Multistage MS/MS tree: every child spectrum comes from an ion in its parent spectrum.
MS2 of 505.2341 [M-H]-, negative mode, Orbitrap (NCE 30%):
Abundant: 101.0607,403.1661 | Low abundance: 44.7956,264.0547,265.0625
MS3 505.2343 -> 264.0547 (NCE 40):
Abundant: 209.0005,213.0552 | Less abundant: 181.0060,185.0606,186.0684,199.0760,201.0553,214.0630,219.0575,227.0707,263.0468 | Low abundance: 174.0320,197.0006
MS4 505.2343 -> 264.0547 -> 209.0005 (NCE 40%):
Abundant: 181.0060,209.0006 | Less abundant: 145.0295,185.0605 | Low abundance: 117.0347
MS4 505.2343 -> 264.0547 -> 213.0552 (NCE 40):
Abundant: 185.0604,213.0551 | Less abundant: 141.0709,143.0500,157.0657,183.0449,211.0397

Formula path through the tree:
C28H38ClO6- -(C14H25O3)-> C14H13ClO3- -(CH4Cl)-> C13H9O3-
1. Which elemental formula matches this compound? C28H39ClO6
2. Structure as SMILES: CC(=CCc1c(O)c(Cl)c(C)c(C=O)c1O)C(CC1(C)C(C)CCC(=O)C1C)OC(=O)CC(C)C
3. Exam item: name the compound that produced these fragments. Cylindrol A4
